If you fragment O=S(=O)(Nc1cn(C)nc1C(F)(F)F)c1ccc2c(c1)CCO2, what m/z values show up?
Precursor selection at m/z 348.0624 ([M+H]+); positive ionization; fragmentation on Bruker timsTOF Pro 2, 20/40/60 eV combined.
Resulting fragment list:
strong (>30%): 348.064 [C13H13F3N3O3S+]
medium (5-30%): 94.040 [C4H4N3+] 119.050 [C8H7O+] 135.045 144.037 [C5H4F2N3+] 164.044 [C5H5F3N3+] 167.016 [C8H7O2S+] 183.012 [C8H7O3S+] 244.089
weak (<5%): 91.055 [C7H7+] 145.045 169.047
CCS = 176.9
